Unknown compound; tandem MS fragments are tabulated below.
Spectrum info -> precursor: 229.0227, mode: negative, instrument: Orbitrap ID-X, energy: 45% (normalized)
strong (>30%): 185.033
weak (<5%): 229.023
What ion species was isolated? [M-H]-. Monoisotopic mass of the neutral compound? 230.0303. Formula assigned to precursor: C9H4F3N2O2-. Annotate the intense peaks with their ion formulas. 185.033 C8H4F3N2-. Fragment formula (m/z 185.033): C8H4F3N2-. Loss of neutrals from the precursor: CO2 (carbon dioxide) to 185.033. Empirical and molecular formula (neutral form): C9H5F3N2O2. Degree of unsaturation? 7. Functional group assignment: carboxylic acid, benzene ring, imidazole, trifluoromethyl. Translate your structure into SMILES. c1cc(C(=O)O)cc2[nH]c(C(F)(F)F)nc12.
